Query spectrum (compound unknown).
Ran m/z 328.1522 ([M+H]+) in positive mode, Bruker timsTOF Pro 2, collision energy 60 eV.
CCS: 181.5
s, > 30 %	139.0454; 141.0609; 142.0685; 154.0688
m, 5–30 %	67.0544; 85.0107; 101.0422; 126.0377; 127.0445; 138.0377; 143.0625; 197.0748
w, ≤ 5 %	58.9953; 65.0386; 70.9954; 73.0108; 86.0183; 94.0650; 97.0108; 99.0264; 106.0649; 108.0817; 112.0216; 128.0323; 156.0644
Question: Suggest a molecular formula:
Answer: C15H25N3OS2
Question: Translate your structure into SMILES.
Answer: N(C(=O)NCCc1nc(CC)c(C)s1)C1CCC(SC)C1
